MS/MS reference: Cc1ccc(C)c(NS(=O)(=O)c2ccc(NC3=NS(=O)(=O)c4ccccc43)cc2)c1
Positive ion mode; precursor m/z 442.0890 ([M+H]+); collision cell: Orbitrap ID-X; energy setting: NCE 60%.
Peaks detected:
(91.054) 74 "C7H7+"
(93.069) 112 "C7H9+"
(106.065) 122 "C7H8N+"
(120.080) 999 "C8H10N+"
(121.088) 380 "C8H11N+"
(193.076) 107 "C13H9N2+"
(258.046) 473 "C13H10N2O2S+"
(290.036) 106
